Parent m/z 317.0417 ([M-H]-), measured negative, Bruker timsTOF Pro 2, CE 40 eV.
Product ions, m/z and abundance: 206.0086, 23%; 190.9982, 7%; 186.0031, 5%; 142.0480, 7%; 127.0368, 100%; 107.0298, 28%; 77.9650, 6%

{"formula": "C12H12F2N2O4S", "groups": "imide; sulfonamide; benzene ring; aryl fluoride", "smiles": "Cc1cc(F)c(S(=O)(=O)NC2CCC(=O)NC2=O)cc1F", "name": "N-(2,6-dioxopiperidin-3-yl)-2,5-difluoro-4-methylbenzene-1-sulfonamide"}
